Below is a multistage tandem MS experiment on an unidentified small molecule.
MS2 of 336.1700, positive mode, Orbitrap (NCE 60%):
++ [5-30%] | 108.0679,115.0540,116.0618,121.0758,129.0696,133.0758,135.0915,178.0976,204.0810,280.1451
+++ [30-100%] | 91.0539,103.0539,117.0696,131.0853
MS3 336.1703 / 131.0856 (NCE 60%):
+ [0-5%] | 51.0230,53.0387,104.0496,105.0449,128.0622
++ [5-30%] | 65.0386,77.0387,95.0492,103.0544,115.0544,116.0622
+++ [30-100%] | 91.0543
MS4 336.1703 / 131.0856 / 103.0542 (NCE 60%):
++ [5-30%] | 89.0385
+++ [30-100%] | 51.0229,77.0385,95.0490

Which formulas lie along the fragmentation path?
C20H22N3O2+, minus C10H11N3O2 gives C10H11+, minus C2H4 gives C8H7+
- How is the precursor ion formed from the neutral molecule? [M+H]+
- what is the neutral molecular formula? C20H21N3O2
- Can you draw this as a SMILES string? c1ccccc1C1(C(=O)Nc2cccc(N3CCNC3=O)c2)CCC1
